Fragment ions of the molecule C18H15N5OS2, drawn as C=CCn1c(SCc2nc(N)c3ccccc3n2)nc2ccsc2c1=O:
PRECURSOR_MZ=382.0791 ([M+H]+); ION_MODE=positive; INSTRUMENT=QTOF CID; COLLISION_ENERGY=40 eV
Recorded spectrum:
strong (>30%): 190.044
medium (5-30%): 129.045 159.079 192.040 193.043 308.060 334.076
weak (<5%): 153.012 158.071 173.017 191.028 197.095 340.033 341.039 348.093
Collision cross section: 186.4
